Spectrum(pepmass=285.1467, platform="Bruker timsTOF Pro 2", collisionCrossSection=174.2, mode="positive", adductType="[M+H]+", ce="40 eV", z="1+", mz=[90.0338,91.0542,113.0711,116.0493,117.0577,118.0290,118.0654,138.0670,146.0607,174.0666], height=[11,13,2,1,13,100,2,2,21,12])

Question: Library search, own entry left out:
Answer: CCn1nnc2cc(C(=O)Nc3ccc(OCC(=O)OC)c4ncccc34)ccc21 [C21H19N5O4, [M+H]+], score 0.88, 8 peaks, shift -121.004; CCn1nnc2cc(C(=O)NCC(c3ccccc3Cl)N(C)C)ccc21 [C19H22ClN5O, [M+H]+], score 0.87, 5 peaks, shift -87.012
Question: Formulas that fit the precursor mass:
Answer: C11H25O6P (+1.9 ppm), C14H16N6O (+3.0 ppm), C11H22F2N2O2S (+8.5 ppm); 27 CHNOPSFCl formulas within 10 ppm
Question: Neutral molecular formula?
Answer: C14H16N6O
Question: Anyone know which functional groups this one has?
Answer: amide, benzene ring, pyrazole
Question: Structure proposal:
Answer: CCn1nnc2cc(C(=O)Nc3cc(C)nn3C)ccc21
